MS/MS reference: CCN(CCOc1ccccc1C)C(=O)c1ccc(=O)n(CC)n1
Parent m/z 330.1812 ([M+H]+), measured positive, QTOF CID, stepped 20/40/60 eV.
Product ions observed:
strong (>30%): 222.124 [C11H16N3O2+]
medium (5-30%): 95.013 [C5H3O2+] 122.035 123.019 [C5H3N2O2+] 151.051 [C7H7N2O2+] 166.061 [C7H8N3O2+] 194.093 [C9H12N3O2+] 330.181 [C18H24N3O3+]
weak (<5%): 91.055 [C7H7+] 95.024 [C4H3N2O+] 123.056 [C6H7N2O+] 150.066 [C7H8N3O+]
Collision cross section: 181.4
